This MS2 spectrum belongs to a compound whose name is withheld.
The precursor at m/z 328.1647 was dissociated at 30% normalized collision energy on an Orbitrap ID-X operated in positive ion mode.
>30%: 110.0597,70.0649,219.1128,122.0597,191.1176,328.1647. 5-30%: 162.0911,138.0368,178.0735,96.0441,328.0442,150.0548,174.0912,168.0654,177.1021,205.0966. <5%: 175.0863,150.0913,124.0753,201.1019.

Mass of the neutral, [M+H]+ basis: 328.1647 - 1.0073 = 327.1574 Da
5 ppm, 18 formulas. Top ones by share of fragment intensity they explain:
C13H22ClN7O 0.0 ppm, 95%
C12H22N7O2P +0.5 ppm, 95%
C18H21N3O3 -2.7 ppm, 97%
C11H21N9OS -4.7 ppm, 96%
Of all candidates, C18H21N3O3 explains the product ions best (-2.7 ppm, RDBE 10).
So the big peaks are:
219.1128 C12H15N2O2+, loss of C6H7NO
191.1176 C11H15N2O+, loss of C7H7NO2
178.0735 C9H10N2O2+, loss of C9H12NO
162.0911 C10H12NO+, loss of C8H10N2O2
150.0548 C8H8NO2+, loss of C10H14N2O
122.0597 C7H8NO+, loss of C11H14N2O2
110.0597 C6H8NO+, loss of C12H14N2O2
96.0441 C5H6NO+, loss of C13H16N2O2
70.0649 C4H8N+, loss of C14H14N2O3; pyrrolinium (proline/pyrrolidine immonium)
Substructure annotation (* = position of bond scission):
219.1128 *C1CCN(C(=O)c2noc3c2CCCC3)C1
162.0911 *CCC(C*)Oc1ccc(C)cn1
150.0548 *C(=O)c1noc2c1CCCC2
122.0597 *c1noc2c1CCCC2
The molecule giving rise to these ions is Cc1ccc(OC2CCN(C(=O)c3noc4c3CCCC4)C2)nc1 (C18H21N3O3).
